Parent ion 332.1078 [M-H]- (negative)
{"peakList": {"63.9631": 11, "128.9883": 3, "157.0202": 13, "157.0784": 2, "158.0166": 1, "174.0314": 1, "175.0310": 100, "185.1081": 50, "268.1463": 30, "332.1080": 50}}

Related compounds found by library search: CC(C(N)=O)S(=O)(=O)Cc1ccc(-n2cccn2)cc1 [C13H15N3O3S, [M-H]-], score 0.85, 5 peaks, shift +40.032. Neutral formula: C16H19N3O3S. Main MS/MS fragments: 157.0202 C6H7NO2S-; 128.9883 C4H3NO2S-; 63.9631 O2S-. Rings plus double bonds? 9. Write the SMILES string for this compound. CC(C(=O)NC1CC1)S(=O)(=O)Cc1ccc(-n2cccn2)cc1. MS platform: Bruker timsTOF Pro 2. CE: 20 eV. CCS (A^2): 176.9.
